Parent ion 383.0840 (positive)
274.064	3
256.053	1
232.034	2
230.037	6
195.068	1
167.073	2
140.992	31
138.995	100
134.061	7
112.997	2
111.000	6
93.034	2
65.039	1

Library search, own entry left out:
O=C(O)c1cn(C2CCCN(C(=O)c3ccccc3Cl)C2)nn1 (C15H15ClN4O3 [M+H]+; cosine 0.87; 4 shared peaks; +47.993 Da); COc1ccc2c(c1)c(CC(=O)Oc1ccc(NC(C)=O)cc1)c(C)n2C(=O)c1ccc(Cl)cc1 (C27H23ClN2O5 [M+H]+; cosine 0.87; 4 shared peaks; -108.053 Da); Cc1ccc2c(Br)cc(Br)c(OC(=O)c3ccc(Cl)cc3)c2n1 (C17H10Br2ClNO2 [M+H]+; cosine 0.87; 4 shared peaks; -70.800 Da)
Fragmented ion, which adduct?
[M+H]+
Formulas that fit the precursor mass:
C13H20FN2O6PS (+0.9 ppm), C17H19ClN2O4S (+3.4 ppm), C11H19F4N2O4PS (+7.3 ppm); 190 CHNOPSFCl formulas within 10 ppm
Which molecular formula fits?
C17H19ClN2O4S
Unsaturation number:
9
Can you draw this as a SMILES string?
CCOc1ccc(NC(=O)c2ccccc2Cl)cc1S(=O)(=O)N(C)C
Which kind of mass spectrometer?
Bruker timsTOF Pro 2
Collision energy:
40 eV
Collision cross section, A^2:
189.0
